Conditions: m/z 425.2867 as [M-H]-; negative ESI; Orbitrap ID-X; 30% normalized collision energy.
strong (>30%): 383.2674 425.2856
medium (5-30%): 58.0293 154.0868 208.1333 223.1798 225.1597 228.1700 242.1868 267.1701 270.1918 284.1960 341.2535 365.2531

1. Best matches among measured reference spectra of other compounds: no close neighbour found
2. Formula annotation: C20H38N6O4
3. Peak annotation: 365.2531 C19H33N4O3-; 284.1960 C14H26N3O3-; 270.1918 C12H24N5O2-; 228.1700 C11H22N3O2-; 223.1798 C11H21N5-; 208.1333 C12H18NO2-; 154.0868 C8H12NO2-; 58.0293 C2H4NO-
4. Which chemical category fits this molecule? Carboxylic acids and derivatives / Amino acids, peptides, and analogues
5. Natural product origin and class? Amino acids and Peptides / Small peptides / Tripeptides
6. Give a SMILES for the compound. CC(=O)NC(CC(C)C)C(=O)NC(CC(C)C)C(=O)NC(C=O)CCCN=C(N)N
7. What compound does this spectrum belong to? Leupeptin
8. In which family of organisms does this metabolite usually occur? Streptomycetaceae
